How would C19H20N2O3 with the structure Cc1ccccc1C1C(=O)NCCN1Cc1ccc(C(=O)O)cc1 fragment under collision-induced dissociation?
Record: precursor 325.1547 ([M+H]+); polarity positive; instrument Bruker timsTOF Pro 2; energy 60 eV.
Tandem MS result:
DOMINANT (over 30%):
107.0497 [C7H7O+]	135.0447 [C8H7O2+]
INTERMEDIATE (5 to 30%):
77.0395 [C6H5+]	79.0549 [C6H7+]	103.0550 [C8H7+]	105.0702 [C8H9+]
MINOR (up to 5%):
91.0546 [C7H7+]	117.0576 [C8H7N+]	130.0663 [C9H8N+]
Ion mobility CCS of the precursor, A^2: 180.4
